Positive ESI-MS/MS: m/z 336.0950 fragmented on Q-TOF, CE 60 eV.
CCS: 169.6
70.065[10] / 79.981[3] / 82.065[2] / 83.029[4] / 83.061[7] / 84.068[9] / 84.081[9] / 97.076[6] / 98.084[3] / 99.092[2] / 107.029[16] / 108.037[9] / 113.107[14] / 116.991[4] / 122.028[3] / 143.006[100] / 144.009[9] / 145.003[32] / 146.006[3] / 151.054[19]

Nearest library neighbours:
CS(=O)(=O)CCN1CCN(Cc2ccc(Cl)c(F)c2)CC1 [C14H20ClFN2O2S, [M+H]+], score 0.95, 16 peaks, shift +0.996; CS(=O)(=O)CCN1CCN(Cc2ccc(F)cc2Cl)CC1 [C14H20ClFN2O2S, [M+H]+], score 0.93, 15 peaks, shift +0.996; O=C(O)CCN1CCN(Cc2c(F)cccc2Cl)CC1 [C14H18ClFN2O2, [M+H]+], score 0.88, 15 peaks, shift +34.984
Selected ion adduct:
[M+H]+
Molecule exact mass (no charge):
335.0871
Which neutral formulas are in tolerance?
C13H19ClFN3O2S (+2.0 ppm), C19H14FN3S (-4.5 ppm), C10H17ClF3N3O4 (+5.2 ppm), C16H15F2N3OS (-8.0 ppm), C10H23ClFN3O2S2 (-8.1 ppm); 78 CHNOPSFCl formulas within 10 ppm
What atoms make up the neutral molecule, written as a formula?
C13H19ClFN3O2S
Groups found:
tertiary amine; sulfonamide; benzene ring; piperazine; aryl fluoride; aryl chloride
Canonical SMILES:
NS(=O)(=O)CCN1CCN(Cc2cc(F)ccc2Cl)CC1
